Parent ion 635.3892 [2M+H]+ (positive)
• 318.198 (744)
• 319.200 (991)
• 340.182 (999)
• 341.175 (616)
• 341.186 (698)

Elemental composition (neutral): C18H24FN3O. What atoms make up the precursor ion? C36H49F2N6O2+. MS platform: Bruker timsTOF Pro 2. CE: 20 eV. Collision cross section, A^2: 243.7.
